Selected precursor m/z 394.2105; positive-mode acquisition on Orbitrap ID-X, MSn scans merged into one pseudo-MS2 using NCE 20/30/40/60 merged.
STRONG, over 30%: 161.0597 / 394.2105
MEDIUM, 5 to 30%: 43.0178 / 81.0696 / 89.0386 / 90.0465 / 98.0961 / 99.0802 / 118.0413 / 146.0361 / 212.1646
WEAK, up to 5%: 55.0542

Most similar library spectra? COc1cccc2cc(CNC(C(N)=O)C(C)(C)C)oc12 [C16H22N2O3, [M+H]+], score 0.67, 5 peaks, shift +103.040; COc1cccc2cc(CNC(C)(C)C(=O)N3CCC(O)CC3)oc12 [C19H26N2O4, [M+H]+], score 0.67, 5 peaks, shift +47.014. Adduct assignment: [M+Na]+. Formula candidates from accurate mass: C21H29N3O3 (+1.0 ppm), C16H32F3N3OS (-1.5 ppm), C11H27F2N9O3 (+2.1 ppm), C18H33ClF3NO (+2.7 ppm), C11H30FN9O2S (-3.9 ppm); 20 CHNOPSFCl formulas within 5 ppm. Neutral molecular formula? C21H29N3O3. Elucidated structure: Cc1ccc(-c2nnc(CN3CCC(OCC4CCCCO4)CC3)o2)cc1.
